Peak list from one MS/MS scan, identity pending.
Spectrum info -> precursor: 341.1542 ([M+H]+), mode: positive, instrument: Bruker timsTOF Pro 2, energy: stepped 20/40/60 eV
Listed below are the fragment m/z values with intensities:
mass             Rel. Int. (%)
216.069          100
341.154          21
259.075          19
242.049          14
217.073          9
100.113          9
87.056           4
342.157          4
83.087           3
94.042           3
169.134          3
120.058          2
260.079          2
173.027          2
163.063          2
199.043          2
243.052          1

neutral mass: 340.1457
precursor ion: C16H25N2O4S+
fragments: 259.075 C10H15N2O4S+, 242.049 C10H12NO4S+, 216.069 C9H14NO3S+, 169.134 C9H17N2O+, 100.113 C6H14N+, 94.042 C6H6O+, 87.056 C3H7N2O+, 83.087 C6H11+
formula: C16H24N2O4S
groups: sulfone, urea, benzene ring
smiles: CS(=O)(=O)c1ccc(OCCNC(=O)NC2CCCCC2)cc1
